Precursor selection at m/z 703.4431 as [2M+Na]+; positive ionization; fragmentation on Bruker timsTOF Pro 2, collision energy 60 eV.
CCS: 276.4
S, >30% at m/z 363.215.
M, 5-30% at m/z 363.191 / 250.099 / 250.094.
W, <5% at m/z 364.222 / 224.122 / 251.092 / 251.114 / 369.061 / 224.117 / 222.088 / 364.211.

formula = C20H28N4O
smiles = Cn1ccnc1CC(NC(=O)N1CC(C)(C)C1(C)C)c1ccccc1
